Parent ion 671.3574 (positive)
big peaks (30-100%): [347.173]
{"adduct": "[2M+Na]+", "formula": "C20H24N2O2", "fragments": "347.173 C20H24N2NaO2+", "instrument": "Bruker timsTOF Pro 2", "collision_energy": "40 eV", "ccs": "266.5"}
